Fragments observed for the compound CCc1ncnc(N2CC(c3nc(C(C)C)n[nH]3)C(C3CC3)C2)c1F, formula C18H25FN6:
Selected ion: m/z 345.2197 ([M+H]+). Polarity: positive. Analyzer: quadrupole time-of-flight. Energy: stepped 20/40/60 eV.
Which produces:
mz,intensity
112.043,3
126.059,3
139.054,6
142.078,7
154.078,36
192.150,6
234.140,5
329.189,4
345.220,100
Ion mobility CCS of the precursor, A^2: 189.9
